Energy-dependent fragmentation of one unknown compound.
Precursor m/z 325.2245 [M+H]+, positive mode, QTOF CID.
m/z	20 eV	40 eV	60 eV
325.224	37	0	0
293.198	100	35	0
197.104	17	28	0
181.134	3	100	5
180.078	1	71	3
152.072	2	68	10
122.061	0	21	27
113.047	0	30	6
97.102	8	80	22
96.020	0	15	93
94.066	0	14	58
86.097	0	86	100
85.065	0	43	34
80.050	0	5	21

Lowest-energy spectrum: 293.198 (C15H25N4O2+) on top. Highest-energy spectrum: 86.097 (C5H12N+) on top.
FRAGMENTS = 293.198 C15H25N4O2+, 197.104 C8H13N4O2+, 180.078 C8H10N3O2+, 113.047 C3H5N4O+, 97.102 C7H13+, 96.020 C3H2N3O+, 94.066 C6H8N+, 86.097 C5H12N+
FORMULA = C16H28N4O3
SMILES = COCCC(NC(=O)c1cn(C2CCOCC2)nn1)C(C)(C)C
NAME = N-(1-methoxy-4,4-dimethylpentan-3-yl)-1-(oxan-4-yl)-1H-1,2,3-triazole-4-carboxamide
